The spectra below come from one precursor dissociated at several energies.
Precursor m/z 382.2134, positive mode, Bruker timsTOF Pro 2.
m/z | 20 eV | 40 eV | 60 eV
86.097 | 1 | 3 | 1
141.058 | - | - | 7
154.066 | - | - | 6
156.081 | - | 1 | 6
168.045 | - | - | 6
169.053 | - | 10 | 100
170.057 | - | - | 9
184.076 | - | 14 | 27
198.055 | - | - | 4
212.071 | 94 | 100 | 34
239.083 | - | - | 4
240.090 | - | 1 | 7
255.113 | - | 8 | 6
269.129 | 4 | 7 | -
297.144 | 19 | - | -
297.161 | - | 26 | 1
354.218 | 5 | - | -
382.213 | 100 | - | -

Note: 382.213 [C22H28N3O3+] is the top peak at low CE, replaced by 169.053 [C11H7NO+] once the energy is high.
ADDUCT	[M+H]+
FORMULA	C22H27N3O3
SMILES	CCCN1CCN(C(=O)c2ccc(OC)c(-c3ccccn3)c2)C(C)(C)C1=O
